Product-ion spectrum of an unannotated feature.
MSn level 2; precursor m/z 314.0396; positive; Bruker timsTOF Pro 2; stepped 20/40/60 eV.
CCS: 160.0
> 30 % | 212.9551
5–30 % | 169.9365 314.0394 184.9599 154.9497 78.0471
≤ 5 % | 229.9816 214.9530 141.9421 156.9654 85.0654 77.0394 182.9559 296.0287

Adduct [M+H]+ -> M = 314.0396 - 1.0073 = 313.0323 Da
The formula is C13H16BrNO3 (+3.1 ppm, RDBE 6).
Main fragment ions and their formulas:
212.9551 C8H6BrO2+, loss of C5H11NO
184.9599 C7H6BrO+, loss of C6H11NO2
169.9365 C6H3BrO+, loss of C7H14NO2
154.9497 C6H4Br+, loss of C7H13NO3
78.0471 C6H6+, loss of C7H11BrNO3
Product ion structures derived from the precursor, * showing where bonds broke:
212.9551 *C(=O)c1cc(OC)ccc1Br
184.9599 *c1cc(OC)ccc1Br
169.9365 *Oc1ccc(Br)c(*)c1
154.9497 *c1ccc(Br)c(*)c1
Result: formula C13H16BrNO3, SMILES COc1ccc(Br)c(C(=O)NCC2CCCO2)c1
